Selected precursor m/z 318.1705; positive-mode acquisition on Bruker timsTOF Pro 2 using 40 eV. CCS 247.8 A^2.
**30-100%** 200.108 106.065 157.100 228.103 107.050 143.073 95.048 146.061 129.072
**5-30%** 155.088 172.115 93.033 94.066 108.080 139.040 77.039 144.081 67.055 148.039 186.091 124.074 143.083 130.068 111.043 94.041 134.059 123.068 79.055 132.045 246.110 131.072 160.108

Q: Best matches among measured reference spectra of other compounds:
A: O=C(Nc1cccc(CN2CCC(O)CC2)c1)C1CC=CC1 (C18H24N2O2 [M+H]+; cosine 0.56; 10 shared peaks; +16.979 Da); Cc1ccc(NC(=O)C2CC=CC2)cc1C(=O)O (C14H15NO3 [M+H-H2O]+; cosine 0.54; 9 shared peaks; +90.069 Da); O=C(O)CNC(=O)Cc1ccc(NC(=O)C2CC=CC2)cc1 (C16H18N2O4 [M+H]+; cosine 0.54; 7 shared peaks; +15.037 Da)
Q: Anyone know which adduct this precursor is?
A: [M+H]+
Q: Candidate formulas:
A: C11H23N7O2S (-0.5 ppm), C18H23NO4 (+1.6 ppm), C8H25Cl2N9 (+7.0 ppm), C18H24ClN3 (-8.4 ppm), C16H22F3NO2 (+9.3 ppm); 26 CHNOPSFCl formulas within 10 ppm
Q: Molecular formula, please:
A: C18H23NO4
Q: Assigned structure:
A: C1C(C(=O)O)CCC1C(=O)Nc1cccc(COCC2CC2)c1
Q: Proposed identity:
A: (1S,3R)-3-({3-[(cyclopropylmethoxy)methyl]phenyl}carbamoyl)cyclopentane-1-carboxylic acid
